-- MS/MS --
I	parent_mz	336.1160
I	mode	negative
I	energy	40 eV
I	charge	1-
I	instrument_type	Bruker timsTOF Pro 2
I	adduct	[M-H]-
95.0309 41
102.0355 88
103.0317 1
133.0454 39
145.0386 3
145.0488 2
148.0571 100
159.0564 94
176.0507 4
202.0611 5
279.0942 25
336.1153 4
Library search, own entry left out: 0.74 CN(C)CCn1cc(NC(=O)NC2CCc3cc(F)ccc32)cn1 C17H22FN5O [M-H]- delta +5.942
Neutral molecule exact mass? 337.1227
What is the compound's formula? C19H16FN3O2
Key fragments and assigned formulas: 202.0611 C10H8N3O2-, 159.0564 C9H7N2O-, 148.0571 C9H7FN-, 133.0454 C9H6F-, 102.0355 C7H4N-, 95.0309 C6H4F-
Structural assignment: O=C(NC1CCc2ccc(F)cc21)c1cccc(-c2nnc(C)o2)c1
